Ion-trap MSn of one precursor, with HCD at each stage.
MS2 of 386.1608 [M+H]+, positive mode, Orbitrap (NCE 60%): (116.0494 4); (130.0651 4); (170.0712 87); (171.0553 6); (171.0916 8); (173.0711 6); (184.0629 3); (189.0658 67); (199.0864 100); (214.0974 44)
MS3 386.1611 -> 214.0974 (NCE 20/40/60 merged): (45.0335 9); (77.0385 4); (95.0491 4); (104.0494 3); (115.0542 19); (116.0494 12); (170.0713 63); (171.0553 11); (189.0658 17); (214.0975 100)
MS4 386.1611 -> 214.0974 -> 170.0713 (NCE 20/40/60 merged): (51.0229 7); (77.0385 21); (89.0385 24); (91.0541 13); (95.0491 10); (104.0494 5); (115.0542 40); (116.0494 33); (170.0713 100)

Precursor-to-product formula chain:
C22H20N5O2+ -(C10H8N2O)-> C12H12N3O+ -(C2H4O)-> C10H8N3+
1. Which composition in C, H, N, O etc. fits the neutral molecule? C22H19N5O2
2. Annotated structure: O=C(NCCn1nc(-c2ccccc2)ccc1=O)c1cc(-c2ccccc2)n[nH]1
